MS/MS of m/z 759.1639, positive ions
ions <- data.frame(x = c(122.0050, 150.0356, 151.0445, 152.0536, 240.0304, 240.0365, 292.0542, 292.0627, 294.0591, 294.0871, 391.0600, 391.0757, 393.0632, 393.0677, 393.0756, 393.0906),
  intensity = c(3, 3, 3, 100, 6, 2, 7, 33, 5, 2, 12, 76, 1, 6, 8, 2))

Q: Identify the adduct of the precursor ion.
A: [2M+Na]+
Q: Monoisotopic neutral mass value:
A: 368.0864
Q: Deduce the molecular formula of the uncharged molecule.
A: C16H20N2O4S2
Q: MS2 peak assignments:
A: 391.0757 C16H20N2NaO4S2+; 240.0304 C8H11NNaO4S+; 152.0536 C8H10NS+; 150.0356 C6H9NNaS+
Q: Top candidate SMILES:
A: COc1cc(OC)cc(S(=O)(=O)NC(c2ncc(C)s2)C2CC2)c1
Q: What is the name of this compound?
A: N-[cyclopropyl(5-methyl-1,3-thiazol-2-yl)methyl]-3,5-dimethoxybenzene-1-sulfonamide
Q: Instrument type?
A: Bruker timsTOF Pro 2
Q: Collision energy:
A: 60 eV
Q: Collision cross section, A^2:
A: 272.3
